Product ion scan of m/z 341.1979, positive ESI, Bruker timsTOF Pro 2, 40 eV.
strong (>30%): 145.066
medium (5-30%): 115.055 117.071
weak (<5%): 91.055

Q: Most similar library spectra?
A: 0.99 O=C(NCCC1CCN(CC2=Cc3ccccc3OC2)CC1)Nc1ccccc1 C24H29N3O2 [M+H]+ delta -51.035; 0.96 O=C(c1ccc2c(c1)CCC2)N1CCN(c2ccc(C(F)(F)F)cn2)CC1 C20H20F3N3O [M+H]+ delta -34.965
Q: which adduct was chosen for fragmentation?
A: [M+H]+
Q: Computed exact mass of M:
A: 340.1899
Q: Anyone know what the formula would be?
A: C19H24N4O2
Q: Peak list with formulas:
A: 145.066 C10H9O+, 117.071 C9H9+, 115.055 C9H7+
Q: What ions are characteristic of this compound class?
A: 91.055 = benzyl/tropylium
Q: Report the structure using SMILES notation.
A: CC(C)c1n[nH]c(C2CN(C(=O)c3ccc4c(c3)CCC4)CCO2)n1
